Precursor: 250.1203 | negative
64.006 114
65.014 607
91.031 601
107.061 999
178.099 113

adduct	[M-H]-
neutral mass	251.1270
formula	C12H17N3O3
groups	carboxylic acid, amide, pyrazole
smiles	CCN(CCC(=O)O)C(=O)c1cc(C2CC2)[nH]n1
instrument	Bruker timsTOF Pro 2
collision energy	60 eV
